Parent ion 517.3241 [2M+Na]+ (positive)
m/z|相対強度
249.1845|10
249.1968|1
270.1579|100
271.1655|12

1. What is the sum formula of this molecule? C14H21N3O
2. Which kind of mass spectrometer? Bruker timsTOF Pro 2
3. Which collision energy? 20 eV
4. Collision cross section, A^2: 225.3
